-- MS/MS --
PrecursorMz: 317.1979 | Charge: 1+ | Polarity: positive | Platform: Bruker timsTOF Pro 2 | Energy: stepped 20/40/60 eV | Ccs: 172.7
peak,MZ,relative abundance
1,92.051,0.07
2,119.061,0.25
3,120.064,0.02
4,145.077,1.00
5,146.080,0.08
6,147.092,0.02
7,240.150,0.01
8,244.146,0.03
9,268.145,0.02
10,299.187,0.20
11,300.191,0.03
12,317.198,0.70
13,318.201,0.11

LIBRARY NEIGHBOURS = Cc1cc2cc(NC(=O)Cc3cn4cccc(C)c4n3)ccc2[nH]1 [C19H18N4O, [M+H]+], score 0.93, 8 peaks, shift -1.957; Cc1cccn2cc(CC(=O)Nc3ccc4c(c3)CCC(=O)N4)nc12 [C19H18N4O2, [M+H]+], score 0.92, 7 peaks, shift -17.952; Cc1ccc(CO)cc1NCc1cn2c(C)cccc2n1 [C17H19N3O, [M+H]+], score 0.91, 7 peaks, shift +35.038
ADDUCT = [M+H]+
FORMULA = C17H24N4O2
FRAGMENTS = 299.187 C17H23N4O+, 145.077 C9H9N2+, 119.061 C7H7N2+
NEUTRAL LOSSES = H2O (water) to 299.187
SMILES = CNC(=O)CC1(O)CCCN(Cc2cn3cccc(C)c3n2)C1
